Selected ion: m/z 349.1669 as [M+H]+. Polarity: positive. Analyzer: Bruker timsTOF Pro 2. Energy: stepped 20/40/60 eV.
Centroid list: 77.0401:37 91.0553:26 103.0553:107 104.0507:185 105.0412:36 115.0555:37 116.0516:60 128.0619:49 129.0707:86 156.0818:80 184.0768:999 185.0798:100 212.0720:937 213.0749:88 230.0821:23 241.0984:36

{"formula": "C20H20N4O2", "smiles": "C#CCCC1(CCNC(=O)c2nc(-c3ccccc3)oc2C2CC2)N=N1", "name": "N-{2-[3-(but-3-yn-1-yl)-3H-diazirin-3-yl]ethyl}-5-cyclopropyl-2-phenyl-1,3-oxazole-4-carboxamide"}
